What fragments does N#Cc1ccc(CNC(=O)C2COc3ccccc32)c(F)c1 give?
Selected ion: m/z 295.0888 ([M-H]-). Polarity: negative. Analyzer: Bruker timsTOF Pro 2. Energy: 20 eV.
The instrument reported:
119.0506 11
120.0259 2
131.0375 2
133.0301 9
144.0459 7
156.0329 100
175.0307 2
248.0719 17
275.0824 6
